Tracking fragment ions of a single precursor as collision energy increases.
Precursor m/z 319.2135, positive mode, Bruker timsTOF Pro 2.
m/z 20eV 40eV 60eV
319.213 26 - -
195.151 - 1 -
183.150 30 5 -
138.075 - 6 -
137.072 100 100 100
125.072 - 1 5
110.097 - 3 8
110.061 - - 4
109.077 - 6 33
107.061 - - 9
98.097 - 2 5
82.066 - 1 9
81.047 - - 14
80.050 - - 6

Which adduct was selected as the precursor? [M+H]+. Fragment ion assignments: 183.150 C10H19N2O+; 137.072 C7H9N2O+; 109.077 C6H9N2+; 81.047 C4H5N2+. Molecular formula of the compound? C17H26N4O2. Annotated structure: C1CCN(Cc2cnc3n2CCOC3)CCC1N1CCCC1=O. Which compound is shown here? 1-[1-({5H,6H,8H-imidazo[2,1-c][1,4]oxazin-3-yl}methyl)azepan-4-yl]pyrrolidin-2-one.
